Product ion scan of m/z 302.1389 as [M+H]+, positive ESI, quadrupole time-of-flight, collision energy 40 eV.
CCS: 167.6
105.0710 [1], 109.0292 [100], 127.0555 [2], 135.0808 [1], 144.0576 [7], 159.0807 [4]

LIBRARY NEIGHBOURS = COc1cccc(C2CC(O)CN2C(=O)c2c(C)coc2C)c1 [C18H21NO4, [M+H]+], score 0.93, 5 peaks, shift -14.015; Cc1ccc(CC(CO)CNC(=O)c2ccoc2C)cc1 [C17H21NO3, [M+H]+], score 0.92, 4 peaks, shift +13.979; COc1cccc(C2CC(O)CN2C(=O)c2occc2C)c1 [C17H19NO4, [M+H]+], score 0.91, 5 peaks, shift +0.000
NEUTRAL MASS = 301.1314
CANDIDATE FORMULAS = C17H19NO4 (+0.7 ppm), C10H25ClN3O3P (-1.9 ppm), C12H20ClN5O2 (+3.6 ppm), C18H20FNS (+5.2 ppm), C7H21Cl2N9 (+6.4 ppm); 32 CHNOPSFCl formulas within 10 ppm
FORMULA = C17H19NO4
PRECURSOR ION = C17H20NO4+
FRAGMENTS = 159.0807 C11H11O+; 144.0576 C10H8O+; 109.0292 C6H5O2+
RDBE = 9
SMILES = COc1cccc(C2CC(O)CN2C(=O)c2ccoc2C)c1
